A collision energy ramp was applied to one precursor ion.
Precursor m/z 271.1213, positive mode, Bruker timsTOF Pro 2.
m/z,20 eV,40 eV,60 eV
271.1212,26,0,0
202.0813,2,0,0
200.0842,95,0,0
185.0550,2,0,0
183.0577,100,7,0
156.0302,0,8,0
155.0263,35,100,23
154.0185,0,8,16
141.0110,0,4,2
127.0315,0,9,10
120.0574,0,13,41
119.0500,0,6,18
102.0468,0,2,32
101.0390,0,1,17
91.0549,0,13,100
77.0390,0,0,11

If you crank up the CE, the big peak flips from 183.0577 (C10H12ClO+) to 91.0549 (C7H7+).
Which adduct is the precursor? [M+H]+. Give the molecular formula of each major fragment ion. 200.0842 C10H15ClNO+, 183.0577 C10H12ClO+, 155.0263 C8H8ClO+, 154.0185 C8H7ClO+, 127.0315 C7H8Cl+, 119.0500 C8H7O+, 102.0468 C8H6+, 101.0390 C8H5+. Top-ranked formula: C13H19ClN2O2. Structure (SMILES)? CCOc1ccc(Cl)cc1CCNC(=O)CNC. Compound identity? N-[2-(5-chloro-2-ethoxyphenyl)ethyl]-2-(methylamino)acetamide.
